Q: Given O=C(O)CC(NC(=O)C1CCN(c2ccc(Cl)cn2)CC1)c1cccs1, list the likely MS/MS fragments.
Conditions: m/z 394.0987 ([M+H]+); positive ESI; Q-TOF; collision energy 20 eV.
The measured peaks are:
MAJOR [30-100%]	223.064 / 240.090 / 394.100
MODERATE [5-30%]	113.006 / 155.017
MINOR [0-5%]	195.069
CCS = 187.8
